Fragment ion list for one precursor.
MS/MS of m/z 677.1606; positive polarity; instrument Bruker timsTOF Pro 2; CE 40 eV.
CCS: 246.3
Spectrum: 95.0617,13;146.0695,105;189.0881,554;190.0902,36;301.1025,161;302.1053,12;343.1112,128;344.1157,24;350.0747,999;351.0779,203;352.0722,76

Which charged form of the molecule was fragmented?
[2M+Na]+
Which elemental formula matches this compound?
C14H15F2N3O2S
Annotated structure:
CN(Cc1cnn(C)c1)C(=O)CS(=O)c1ccc(F)cc1F
